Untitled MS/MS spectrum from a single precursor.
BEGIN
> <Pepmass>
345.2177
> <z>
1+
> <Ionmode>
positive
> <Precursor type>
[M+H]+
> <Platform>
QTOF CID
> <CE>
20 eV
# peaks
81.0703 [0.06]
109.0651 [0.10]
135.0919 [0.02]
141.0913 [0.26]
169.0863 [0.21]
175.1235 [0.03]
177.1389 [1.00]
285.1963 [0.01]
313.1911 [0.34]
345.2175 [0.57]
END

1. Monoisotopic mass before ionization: 344.2100
2. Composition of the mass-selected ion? C20H29N2O3+
3. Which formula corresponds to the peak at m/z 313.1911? C19H25N2O2+
4. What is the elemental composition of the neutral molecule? C20H28N2O3
5. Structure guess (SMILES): COC(=O)C1CCC(C(=O)N2c3ccccc3N(C)CCC2C)CC1
6. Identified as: methyl 4-(2,5-dimethyl-2,3,4,5-tetrahydro-1H-1,5-benzodiazepine-1-carbonyl)cyclohexane-1-carboxylate
